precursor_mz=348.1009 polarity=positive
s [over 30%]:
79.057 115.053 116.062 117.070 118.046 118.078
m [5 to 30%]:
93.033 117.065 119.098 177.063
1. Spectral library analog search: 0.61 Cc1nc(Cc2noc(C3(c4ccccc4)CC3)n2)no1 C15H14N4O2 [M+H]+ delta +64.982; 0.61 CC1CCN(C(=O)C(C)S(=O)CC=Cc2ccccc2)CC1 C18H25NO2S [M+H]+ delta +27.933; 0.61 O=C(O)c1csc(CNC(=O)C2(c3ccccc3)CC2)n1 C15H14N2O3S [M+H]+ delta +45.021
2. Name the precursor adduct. [M+H]+
3. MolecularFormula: C16H17N3O4S
4. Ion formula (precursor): C16H18N3O4S+
5. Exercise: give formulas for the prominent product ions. 118.078 C9H10+, 117.070 C9H9+, 116.062 C9H8+, 115.053 C9H7+
6. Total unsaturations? 10
7. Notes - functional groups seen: amide; sulfone; benzene ring
8. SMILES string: O1CCC(NC(=O)c2cccnn2)(c2ccc(S(C)(=O)=O)cc2)C1
9. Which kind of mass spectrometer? Bruker timsTOF Pro 2
10. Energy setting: 60 eV
11. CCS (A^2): 243.9
